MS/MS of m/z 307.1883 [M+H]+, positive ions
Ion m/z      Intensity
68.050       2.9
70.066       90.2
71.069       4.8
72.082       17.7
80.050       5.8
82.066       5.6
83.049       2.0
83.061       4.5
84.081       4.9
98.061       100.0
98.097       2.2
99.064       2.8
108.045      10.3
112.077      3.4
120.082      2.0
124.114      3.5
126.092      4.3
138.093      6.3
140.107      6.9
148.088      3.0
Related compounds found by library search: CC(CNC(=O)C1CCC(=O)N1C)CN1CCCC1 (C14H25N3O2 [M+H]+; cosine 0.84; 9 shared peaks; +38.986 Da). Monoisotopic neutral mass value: 306.1804. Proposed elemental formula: C14H22N6O2. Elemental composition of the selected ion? C14H23N6O2+. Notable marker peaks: 84.081 = tetrahydropyridinium (piperidine type), 70.066 = pyrrolinium (proline/pyrrolidine immonium). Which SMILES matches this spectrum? CC(C)N1CC(C(=O)N2CCCC2c2nnn[nH]2)CCC1=O. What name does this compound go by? 1-(propan-2-yl)-5-[2-(1H-1,2,3,4-tetrazol-5-yl)pyrrolidine-1-carbonyl]piperidin-2-one. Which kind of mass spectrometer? Bruker timsTOF Pro 2. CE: 60 eV. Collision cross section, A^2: 170.4.
